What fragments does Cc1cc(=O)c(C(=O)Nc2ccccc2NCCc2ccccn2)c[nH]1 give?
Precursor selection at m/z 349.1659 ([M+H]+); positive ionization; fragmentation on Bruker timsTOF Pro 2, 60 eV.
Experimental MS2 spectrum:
strong (>30%): 136.0401 106.0658
medium (5-30%): 92.0504 121.0768 80.0497 108.0450 94.0658 226.0980 78.0340 210.1031 238.0975
weak (<5%): 143.0610
Ion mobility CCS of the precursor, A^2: 184.3
